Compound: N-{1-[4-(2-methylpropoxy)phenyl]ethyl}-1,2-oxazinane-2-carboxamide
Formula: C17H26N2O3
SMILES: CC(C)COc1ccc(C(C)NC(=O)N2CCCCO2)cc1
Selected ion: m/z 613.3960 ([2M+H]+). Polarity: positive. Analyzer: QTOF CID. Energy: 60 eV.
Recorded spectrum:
177.128  26
157.098  42
131.082  8
121.065  100
114.056  18
93.071  2
86.061  6
CCS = 256.8
